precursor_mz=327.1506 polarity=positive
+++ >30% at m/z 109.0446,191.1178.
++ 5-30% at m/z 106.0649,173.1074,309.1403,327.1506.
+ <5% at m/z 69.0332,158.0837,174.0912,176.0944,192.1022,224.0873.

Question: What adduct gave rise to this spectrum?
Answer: [M+H]+
Question: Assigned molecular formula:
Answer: C19H19FN2O2
Question: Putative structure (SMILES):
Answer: Cc1ccc(NC(=O)Cc2ccc(F)cc2)cc1N1CCCC1=O
Question: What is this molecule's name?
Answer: 2-(4-fluorophenyl)-N-[4-methyl-3-(2-oxopyrrolidin-1-yl)phenyl]acetamide
Question: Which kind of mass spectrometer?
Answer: Orbitrap ID-X
Question: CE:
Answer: NCE 45%
